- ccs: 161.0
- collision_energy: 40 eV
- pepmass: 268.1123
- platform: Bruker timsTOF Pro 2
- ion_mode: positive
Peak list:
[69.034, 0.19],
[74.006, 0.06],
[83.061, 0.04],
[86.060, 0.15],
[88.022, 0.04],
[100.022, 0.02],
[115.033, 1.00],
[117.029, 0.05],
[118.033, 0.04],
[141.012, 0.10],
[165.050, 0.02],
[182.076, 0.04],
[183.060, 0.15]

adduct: [M+H]+
neutral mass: 267.1041
formula: C12H17N3O2S
fragments: 183.060 C8H11N2OS+; 182.076 C8H12N3S+; 141.012 C5H5N2OS+; 115.033 C4H7N2S+; 86.060 C4H8NO+; 83.061 C4H7N2+; 69.034 C4H5O+
groups: amide
smiles: Cc1cc(NC(=O)CCCNC(=O)C2CC2)sn1
